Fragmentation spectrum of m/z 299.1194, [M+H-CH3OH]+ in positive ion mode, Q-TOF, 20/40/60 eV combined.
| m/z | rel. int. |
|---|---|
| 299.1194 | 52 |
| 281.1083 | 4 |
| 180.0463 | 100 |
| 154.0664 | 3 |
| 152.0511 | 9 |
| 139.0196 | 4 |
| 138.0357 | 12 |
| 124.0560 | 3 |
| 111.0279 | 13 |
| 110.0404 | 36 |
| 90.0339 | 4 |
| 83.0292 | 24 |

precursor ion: C17H16FN2O2+
fragments: 180.0463 C9H7FNO2+; 138.0357 C7H5FNO+; 110.0404 C6H5FN+
formula: C18H19FN2O3
rdbe: 10
smiles: COC(C)c1cccc(NC(=O)c2cc(NC(C)=O)ccc2F)c1
